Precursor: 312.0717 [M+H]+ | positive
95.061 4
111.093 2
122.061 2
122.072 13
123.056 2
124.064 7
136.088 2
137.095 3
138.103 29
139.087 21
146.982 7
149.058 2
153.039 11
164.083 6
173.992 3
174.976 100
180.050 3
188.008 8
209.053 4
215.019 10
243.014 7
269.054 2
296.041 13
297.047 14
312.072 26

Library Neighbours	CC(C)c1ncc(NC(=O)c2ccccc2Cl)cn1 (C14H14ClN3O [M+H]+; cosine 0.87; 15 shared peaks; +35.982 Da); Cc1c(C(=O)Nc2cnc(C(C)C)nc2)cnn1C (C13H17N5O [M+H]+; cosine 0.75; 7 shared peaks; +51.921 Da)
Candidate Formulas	C9H18ClN5OS2 (+0.9 ppm), C14H12ClF2N3O (+2.3 ppm), C11H19Cl2N3OS (+5.9 ppm), C12H14N3O5P (-8.6 ppm); 59 CHNOPSFCl formulas within 10 ppm
Formula	C14H12ClF2N3O
Groups	amide, benzene ring, pyrimidine, aryl fluoride, aryl chloride
Smiles	c1(F)cc(C(=O)Nc2cnc(C(C)C)nc2)c(Cl)cc1F
Instrument	Bruker timsTOF Pro 2
Collision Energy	40 eV
Ccs	170.2
